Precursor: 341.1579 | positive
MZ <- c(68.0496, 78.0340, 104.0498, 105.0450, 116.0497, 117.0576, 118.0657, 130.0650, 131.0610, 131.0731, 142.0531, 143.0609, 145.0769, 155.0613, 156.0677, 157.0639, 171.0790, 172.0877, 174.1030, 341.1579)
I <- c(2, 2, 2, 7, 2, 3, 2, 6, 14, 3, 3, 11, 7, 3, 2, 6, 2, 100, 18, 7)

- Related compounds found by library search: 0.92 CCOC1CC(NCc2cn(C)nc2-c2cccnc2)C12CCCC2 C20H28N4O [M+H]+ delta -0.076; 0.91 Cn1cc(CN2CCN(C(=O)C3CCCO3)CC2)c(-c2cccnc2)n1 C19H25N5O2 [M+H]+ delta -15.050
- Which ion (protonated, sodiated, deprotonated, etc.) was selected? [M+H]+
- Formulas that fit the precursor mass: C16H19F3N4O (-1.4 ppm), C13H26ClFN4OS (+1.9 ppm), C15H23F3O5 (+2.5 ppm), C13H29ClN4S2 (-4.7 ppm), C18H20N4O3 (-8.6 ppm); 55 CHNOPSFCl formulas within 10 ppm
- Molecular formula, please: C16H19F3N4O
- Assign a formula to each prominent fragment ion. 174.1030 C10H12N3+; 143.0609 C9H7N2+; 105.0450 C6H5N2+
- rdbe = 8
- Structural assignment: Cn1cc(CN2CCC(O)(C(F)(F)F)CC2)c(-c2cccnc2)n1
- Which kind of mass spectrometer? Bruker timsTOF Pro 2
- Which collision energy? stepped 20/40/60 eV
- CCS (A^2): 177.3
